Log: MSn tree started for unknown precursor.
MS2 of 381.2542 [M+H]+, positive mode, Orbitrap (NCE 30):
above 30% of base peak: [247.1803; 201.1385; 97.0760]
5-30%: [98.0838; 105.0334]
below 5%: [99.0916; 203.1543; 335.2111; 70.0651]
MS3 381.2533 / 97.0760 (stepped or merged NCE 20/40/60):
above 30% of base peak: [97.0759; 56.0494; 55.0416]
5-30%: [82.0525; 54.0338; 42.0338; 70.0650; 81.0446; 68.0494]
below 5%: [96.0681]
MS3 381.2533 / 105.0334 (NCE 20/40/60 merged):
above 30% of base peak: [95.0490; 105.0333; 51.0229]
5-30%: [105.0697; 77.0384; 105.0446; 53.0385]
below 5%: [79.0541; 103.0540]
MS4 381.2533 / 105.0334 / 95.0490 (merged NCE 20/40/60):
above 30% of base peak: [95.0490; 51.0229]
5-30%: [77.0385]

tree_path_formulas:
C24H33N2O2+, minus C19H24O2 gives C5H9N2+
C24H33N2O2+, minus C17H28N2O gives C7H5O+
Identify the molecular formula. C24H32N2O2
What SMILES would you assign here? C1CN(CC(OCC)c2ccccc2)CCN1CC(C)C(=O)c1ccccc1
Proposed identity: Eprazinone
